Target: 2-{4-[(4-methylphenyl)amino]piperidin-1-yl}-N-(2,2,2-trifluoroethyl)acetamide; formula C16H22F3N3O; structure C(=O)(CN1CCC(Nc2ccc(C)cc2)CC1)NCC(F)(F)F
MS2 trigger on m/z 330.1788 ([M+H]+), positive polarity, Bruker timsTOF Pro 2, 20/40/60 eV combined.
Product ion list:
strong (>30%): 96.0816 [C6H10N+] 223.1060 [C9H14F3N2O+] 330.1791 [C16H23F3N3O+]
medium (5-30%): 84.0812 [C5H10N+] 112.0375 [C3H5F3N+] 124.0766 [C7H10NO+] 169.0592 [C5H8F3N2O+] 176.0314 [C7H5F3NO+] 196.0378 224.0323
